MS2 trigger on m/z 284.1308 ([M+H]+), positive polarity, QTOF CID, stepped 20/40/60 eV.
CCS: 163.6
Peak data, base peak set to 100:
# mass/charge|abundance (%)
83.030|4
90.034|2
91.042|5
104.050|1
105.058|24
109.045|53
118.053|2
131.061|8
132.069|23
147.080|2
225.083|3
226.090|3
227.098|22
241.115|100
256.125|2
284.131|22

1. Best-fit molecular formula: C15H14FN5
2. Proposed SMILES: Cn1nnnc1-c1cccc(NCc2cccc(F)c2)c1
3. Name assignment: N-[(3-fluorophenyl)methyl]-3-(1-methyl-1H-1,2,3,4-tetrazol-5-yl)aniline
